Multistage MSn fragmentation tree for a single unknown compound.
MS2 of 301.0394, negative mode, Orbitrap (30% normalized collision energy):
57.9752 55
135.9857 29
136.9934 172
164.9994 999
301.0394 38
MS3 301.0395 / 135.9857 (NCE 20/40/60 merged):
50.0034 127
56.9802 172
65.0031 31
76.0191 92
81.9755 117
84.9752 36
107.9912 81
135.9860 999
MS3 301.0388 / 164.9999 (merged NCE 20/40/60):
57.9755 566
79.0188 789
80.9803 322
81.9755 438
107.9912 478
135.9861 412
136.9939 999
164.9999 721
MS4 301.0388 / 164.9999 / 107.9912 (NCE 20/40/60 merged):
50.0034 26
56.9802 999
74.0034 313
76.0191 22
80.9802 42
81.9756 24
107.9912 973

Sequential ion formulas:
C13H9N4O3S-, minus C7H6NO2 gives C6H3N3OS-
{"adduct": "[M-H]-", "formula": "C13H10N4O3S", "smiles": "O=[N+]([O-])c1ccc(CSc2n[nH]c(-c3ccco3)n2)cc1"}
